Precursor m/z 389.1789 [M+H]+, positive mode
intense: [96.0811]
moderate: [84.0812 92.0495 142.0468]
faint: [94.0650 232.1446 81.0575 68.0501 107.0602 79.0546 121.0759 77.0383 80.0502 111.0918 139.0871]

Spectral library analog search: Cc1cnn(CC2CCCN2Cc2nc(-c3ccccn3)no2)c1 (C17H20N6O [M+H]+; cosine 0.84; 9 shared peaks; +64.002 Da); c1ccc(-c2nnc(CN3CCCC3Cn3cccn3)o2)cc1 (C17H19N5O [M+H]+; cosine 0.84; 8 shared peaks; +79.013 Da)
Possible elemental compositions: C20H22F2N4O2 (+1.4 ppm), C17H29ClN4O2S (+4.2 ppm), C14H24F4N4O4 (-4.5 ppm), C20H27F3O2S (+8.3 ppm); 100 CHNOPSFCl formulas within 10 ppm
Deduce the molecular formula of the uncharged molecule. C20H22F2N4O2
Which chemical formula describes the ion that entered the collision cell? C20H23F2N4O2+
Fragment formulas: 142.0468 C7H6F2N+, 96.0811 C6H10N+, 94.0650 C6H8N+, 92.0495 C6H6N+, 84.0812 C5H10N+
Compound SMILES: O=C(CN1CCCCC1C(=O)Nc1cc(F)cc(F)c1)NCc1cccnc1
Which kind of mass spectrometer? Bruker timsTOF Pro 2
Collision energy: 60 eV
Collision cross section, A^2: 185.6
